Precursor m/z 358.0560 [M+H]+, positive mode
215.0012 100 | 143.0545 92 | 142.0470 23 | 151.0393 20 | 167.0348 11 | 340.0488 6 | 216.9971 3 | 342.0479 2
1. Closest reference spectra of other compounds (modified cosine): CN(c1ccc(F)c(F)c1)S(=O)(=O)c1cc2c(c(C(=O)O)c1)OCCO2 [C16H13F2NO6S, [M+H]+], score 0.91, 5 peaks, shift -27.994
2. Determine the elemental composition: C15H13F2NO5S
3. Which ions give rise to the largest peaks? 215.0012 C8H7O5S+, 151.0393 C8H7O3+, 142.0470 C7H6F2N+
4. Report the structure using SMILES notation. c1(N(C)S(=O)(=O)c2ccc(OC)c(C(=O)O)c2)c(F)cccc1F
5. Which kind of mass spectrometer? Bruker timsTOF Pro 2
6. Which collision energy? 20 eV
7. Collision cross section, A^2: 167.7
